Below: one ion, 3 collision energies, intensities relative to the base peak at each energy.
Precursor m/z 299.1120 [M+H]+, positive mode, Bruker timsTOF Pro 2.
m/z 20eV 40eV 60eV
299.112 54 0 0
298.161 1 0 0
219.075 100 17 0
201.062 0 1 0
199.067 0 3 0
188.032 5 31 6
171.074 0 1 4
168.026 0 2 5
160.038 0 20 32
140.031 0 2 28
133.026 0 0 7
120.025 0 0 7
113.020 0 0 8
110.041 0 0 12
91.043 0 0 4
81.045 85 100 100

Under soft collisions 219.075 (C9H10F3N2O+) leads; under hard collisions 81.045 (C4H5N2+) leads.
Fragment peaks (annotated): 219.075 C9H10F3N2O+, 188.032 C8H5F3NO+, 160.038 C7H5F3N+, 81.045 C4H5N2+
Neutral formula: C13H13F3N4O
Best-matching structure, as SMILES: Cc1nc(C(F)(F)F)ccc1C(=O)N(C)Cc1c[nH]cn1
